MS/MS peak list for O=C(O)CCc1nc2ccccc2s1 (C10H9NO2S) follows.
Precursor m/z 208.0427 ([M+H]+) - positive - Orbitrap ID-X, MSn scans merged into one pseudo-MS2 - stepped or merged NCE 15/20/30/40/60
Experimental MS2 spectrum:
190.0320/1000 C10H8NOS+
162.0371/504 C9H8NS+
208.0428/403 C10H10NO2S+
109.0106/403
148.0215/400 C8H6NS+
44.9793/121
65.0385/108
104.0494/48
